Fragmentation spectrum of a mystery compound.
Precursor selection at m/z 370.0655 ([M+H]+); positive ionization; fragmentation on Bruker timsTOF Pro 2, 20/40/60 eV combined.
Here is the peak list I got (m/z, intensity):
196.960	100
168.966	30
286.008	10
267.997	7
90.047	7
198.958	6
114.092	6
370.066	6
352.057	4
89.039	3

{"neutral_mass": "369.0576", "precursor_ion": "C16H21BrNO4+", "fragments": "286.008 C11H13BrNO3+, 267.997 C11H11BrNO2+, 196.960 C8H6BrO+, 168.966 C7H6Br+, 90.047 C7H6+", "formula": "C16H20BrNO4", "rdbe": "7", "groups": "carboxylic acid, amide, benzene ring, aryl bromide", "smiles": "Cc1ccc(C(=O)N(CCC(=O)O)C2CCOCC2)cc1Br"}
